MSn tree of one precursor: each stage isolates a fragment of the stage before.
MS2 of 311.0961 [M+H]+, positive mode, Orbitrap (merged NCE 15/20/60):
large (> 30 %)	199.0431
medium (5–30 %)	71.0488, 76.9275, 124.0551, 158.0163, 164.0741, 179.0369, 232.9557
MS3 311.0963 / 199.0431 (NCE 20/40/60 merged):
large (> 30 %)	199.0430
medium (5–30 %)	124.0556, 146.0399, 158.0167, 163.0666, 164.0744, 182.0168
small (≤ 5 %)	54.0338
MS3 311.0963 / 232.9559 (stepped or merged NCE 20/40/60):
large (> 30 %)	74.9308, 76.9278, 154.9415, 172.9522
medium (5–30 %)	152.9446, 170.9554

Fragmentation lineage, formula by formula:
C15H17ClFN2O2+, minus C6H8O2 gives C9H9ClFN2+
{"formula": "C15H16ClFN2O2", "smiles": "Fc1cccc(Cl)c1CCc1noc(CC2CCCO2)n1"}
